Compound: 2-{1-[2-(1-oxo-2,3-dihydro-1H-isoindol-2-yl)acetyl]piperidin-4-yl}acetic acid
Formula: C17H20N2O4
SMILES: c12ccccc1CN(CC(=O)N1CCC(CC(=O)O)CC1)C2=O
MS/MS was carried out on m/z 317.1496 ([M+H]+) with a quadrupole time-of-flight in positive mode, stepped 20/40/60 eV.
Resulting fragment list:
m/z|Abund|assignment
91.0545|127|C7H7+
119.0496|30|C8H7O+
144.1026|41|C7H14NO2+
146.0607|999|C9H8NO+
174.0555|215|C10H8NO2+
317.1500|33|C17H21N2O4+
CCS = 176.3
